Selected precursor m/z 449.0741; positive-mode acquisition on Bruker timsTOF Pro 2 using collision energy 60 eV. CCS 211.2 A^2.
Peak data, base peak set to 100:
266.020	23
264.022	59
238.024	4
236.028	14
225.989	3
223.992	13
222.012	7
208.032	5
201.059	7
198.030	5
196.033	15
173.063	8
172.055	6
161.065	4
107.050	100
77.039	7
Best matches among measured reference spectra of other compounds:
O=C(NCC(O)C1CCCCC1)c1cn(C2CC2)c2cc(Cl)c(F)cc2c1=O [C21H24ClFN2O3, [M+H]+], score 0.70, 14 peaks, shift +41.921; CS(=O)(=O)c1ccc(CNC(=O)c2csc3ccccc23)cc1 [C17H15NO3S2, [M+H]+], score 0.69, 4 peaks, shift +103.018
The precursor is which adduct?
[M+H]+
Calculate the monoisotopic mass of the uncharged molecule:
448.0660
Possible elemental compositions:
C21H18ClFN2O4S (+1.9 ppm), C26H15ClF2O3 (-2.1 ppm), C17H24Cl2F2O5S (-4.8 ppm), C19H18ClFN6S2 (-8.6 ppm), C23H19ClF2O3S (-9.7 ppm); 397 CHNOPSFCl formulas within 10 ppm
MolecularFormula:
C21H18ClFN2O4S
What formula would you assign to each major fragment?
264.022 C13H8ClFNO2+; 236.028 C12H8ClFNO+; 196.033 C10H8ClFN+
Diagnostic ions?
77.039 = phenyl
SMILES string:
Clc1cc2c(cc1F)c(=O)c(C(=O)NCc1ccc(S(C)(=O)=O)cc1)cn2C1CC1
